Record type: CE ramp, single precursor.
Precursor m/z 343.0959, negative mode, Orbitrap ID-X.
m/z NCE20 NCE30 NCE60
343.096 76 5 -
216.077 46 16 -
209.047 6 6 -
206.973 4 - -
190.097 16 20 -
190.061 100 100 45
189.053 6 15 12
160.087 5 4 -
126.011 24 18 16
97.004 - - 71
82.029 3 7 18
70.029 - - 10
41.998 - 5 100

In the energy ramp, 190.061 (C9H8N3O2-) starts as the base peak and 41.998 (CNO-) ends as it.
- Precursor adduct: [M-H]-
- Anyone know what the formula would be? C17H17ClN4O2
- Canonical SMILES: O=C(CN1CCN(c2cccc(Cl)c2)C1=O)NCc1cccnc1
